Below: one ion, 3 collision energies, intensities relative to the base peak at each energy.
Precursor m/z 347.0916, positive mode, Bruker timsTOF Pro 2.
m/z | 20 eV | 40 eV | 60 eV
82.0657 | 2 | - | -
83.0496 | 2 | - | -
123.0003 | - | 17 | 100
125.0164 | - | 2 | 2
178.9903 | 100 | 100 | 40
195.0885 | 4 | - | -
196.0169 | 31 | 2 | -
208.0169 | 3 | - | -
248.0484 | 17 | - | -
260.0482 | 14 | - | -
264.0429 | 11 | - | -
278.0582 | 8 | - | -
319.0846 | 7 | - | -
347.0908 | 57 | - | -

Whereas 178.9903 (C9H4ClO2+) is the most intense fragment under gentle conditions, 123.0003 (C7H4Cl+) prevails under harsh ones.
1. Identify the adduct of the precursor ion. [M+H]+
2. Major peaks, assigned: 264.0429 C13H11ClNO3+; 260.0482 C14H11ClNO2+; 248.0484 C13H11ClNO2+; 196.0169 C9H7ClNO2+; 178.9903 C9H4ClO2+; 123.0003 C7H4Cl+
3. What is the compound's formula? C16H15ClN4O3
4. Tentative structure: O=C(c1cc2cc(Cl)ccc2o1)N1CCC(O)(Cn2ccnn2)C1
